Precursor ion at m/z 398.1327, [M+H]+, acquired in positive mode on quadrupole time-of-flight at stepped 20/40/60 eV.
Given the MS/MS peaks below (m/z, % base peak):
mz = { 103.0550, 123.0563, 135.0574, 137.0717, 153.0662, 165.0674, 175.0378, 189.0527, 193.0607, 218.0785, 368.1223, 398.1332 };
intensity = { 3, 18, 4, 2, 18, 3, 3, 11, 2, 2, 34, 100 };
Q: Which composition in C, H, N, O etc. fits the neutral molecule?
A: C18H18F3N3O4
Q: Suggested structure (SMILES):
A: O=C(Cn1cnc2c(c1=O)COCC2)NCCc1ccc(OC(F)(F)F)cc1
